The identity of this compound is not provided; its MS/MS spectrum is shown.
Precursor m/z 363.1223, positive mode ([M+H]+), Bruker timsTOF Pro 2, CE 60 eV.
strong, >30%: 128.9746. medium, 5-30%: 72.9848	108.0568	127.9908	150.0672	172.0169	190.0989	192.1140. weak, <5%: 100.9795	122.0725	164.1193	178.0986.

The [M+H]+ assignment implies a neutral mass of 363.1223 - 1.0073 = 362.1150 Da.
Accurate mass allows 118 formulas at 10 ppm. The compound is C17H19ClN4O3 (+1.3 ppm, 10 rings plus double bonds).
Major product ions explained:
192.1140 C10H14N3O+, loss of C7H6ClNO2
172.0169 C7H7ClNO2+, loss of C10H13N3O
128.9746 C5H2ClO2+, loss of C12H18N4O
127.9908 C5H3ClNO+, loss of C12H17N3O2
100.9795 C4H2ClO+, loss of C13H18N4O2
72.9848 C3H2Cl+, loss of C14H18N4O3
Fragment-to-structure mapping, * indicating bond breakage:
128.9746 *C(=O)c1ccc(Cl)o1
100.9795 *c1ccc(Cl)o1
The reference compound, O=C(c1ccc(Cl)o1)N1CCOC(c2ccnc(N3CCCC3)n2)C1, has the formula C17H19ClN4O3.
